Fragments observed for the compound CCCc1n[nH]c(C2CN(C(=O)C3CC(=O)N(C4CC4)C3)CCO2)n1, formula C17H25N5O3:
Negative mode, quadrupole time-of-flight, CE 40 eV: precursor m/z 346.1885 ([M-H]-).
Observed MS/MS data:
- TALL: 195.1252 [C9H15N4O-]
- MEDIUM: 124.0886 [C6H10N3-], 136.0886 [C7H10N3-], 150.0912 [C9H12NO-], 165.1152 [C8H13N4-], 168.0666 [C8H10NO3-]
- SHORT: 95.0496 [C6H7O-], 152.0832 [C7H10N3O-], 177.1148 [C9H13N4-]
CCS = 184.3
